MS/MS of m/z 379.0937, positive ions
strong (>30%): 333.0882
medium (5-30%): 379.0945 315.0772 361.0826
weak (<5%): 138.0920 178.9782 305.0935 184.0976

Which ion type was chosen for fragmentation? [M+H]+. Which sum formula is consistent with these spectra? C15H17F3N2O4S. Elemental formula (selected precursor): C15H18F3N2O4S+. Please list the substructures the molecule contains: carboxylic acid; amide; lactam; thiophene; trifluoromethyl. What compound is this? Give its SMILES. CC(C)C(C(=O)O)N1CCC(NC(=O)c2cscc2C(F)(F)F)C1=O. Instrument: Bruker timsTOF Pro 2. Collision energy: 20 eV. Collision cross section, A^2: 178.4.
